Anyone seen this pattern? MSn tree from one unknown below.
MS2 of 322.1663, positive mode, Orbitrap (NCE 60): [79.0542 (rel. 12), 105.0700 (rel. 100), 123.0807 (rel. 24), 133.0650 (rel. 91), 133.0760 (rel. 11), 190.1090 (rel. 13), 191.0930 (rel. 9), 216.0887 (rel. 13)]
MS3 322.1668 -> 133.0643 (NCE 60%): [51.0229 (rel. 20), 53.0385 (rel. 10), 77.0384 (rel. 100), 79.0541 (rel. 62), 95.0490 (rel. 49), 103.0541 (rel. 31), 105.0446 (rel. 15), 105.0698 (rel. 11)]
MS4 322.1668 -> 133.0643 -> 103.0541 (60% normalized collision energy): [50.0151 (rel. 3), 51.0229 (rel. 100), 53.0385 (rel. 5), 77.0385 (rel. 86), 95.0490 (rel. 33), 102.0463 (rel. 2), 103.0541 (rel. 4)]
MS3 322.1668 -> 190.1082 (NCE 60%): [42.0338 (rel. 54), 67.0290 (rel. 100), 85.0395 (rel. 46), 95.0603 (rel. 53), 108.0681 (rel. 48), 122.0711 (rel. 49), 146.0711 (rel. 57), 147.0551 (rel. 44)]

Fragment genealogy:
C18H20N5O+ -(C9H11N5)-> C9H9O+ -(CH2O)-> C8H7+
C18H20N5O+ -(C9H8O)-> C9H12N5+
1. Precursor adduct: [M+H]+
2. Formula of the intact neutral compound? C18H19N5O
3. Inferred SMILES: c1(C(=O)Nc2cnc(-n3nc(C)cc3C)nc2)cc(C)ccc1C
